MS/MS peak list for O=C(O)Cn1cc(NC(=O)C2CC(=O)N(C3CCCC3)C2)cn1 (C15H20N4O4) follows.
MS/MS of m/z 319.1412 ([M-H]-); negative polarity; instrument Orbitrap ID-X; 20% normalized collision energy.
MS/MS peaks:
major (above 30% of base peak): 98.0243 [C4H4NO2-], 195.1134 [C10H15N2O2-], 248.1399, 275.1509 [C14H19N4O2-], 319.1409 [C15H19N4O4-]. moderate (5-30%): 178.0869 [C10H12NO2-]. minor (below 5%): 97.0404 [C4H5N2O-], 178.0613 [C8H8N3O2-], 207.0882 [C9H11N4O2-].
